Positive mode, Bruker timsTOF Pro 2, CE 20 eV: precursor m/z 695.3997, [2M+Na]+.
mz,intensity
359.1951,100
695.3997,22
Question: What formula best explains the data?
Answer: C18H28N2O4
Question: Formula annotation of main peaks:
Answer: 359.1951 C18H28N2NaO4+
Question: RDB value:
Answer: 6
